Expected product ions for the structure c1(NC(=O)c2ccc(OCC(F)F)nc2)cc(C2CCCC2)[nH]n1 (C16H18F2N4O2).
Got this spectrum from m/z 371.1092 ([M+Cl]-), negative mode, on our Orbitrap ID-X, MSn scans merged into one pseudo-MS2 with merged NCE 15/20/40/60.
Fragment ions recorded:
118.029  0.03; 176.082  0.62; 241.109  0.08; 254.093  0.03; 269.104  0.04; 295.120  0.03; 335.132  1.00
